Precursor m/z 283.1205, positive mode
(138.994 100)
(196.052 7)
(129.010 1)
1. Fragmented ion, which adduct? [M+H]+
2. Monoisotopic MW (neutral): 282.1135
3. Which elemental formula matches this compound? C14H19ClN2O2
4. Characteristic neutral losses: C4H9NO (morpholine) to 196.052
5. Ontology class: Benzoic acids and derivatives
6. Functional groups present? amide, tertiary amine, benzene ring, morpholine, aryl chloride
7. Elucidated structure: O=C(NCCCN1CCOCC1)c1ccc(Cl)cc1
8. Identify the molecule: Eprobemide
9. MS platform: Orbitrap ID-X
10. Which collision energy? NCE 60%
